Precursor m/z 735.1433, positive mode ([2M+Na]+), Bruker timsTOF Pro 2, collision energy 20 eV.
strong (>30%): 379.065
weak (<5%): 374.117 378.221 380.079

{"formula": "C14H14F2N4O3S"}
